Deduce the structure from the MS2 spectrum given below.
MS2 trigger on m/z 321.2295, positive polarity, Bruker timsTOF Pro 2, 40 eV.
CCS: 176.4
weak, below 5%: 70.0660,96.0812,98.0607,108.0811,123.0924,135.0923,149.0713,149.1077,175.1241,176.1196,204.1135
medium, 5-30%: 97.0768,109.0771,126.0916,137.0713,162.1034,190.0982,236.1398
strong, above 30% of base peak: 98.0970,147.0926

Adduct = [M+H]+
Formula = C17H28N4O2
Smiles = CCN(CC(=O)N1CC(OC)CC1c1nc(C)c(C)[nH]1)C1CC1
